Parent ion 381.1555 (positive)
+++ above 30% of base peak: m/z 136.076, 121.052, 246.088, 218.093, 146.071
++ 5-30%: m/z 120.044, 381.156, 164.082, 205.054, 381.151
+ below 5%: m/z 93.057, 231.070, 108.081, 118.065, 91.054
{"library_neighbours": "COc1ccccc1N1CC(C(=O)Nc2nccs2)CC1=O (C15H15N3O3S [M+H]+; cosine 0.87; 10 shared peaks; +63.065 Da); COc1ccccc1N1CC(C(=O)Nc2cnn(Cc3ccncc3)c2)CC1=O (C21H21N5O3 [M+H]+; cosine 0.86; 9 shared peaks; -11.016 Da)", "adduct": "[M+H]+", "neutral_mass": "380.1485", "formula": "C20H20N4O4", "fragments": "246.088 C12H12N3O3+, 136.076 C8H10NO+, 121.052 C7H7NO+", "smiles": "COc1ccccc1N1CC(C(=O)N2CCC(=O)Nc3ccncc32)CC1=O", "instrument": "Orbitrap ID-X", "collision_energy": "NCE 20/30/45/60 merged"}
